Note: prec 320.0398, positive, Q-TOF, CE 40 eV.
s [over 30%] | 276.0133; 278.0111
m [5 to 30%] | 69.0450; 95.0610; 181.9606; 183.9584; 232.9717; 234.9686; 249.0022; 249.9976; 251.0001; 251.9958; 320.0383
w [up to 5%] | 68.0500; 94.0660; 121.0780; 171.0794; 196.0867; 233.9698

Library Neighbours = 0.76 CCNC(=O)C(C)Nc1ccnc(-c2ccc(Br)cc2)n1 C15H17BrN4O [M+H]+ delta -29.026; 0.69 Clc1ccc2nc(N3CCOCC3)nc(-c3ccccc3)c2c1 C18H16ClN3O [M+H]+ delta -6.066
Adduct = [M+H]+
Formula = C14H14BrN3O
Groups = alcohol, benzene ring, pyrimidine, aryl bromide
Smiles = OC1CC(Nc2ccnc(-c3ccc(Br)cc3)n2)C1
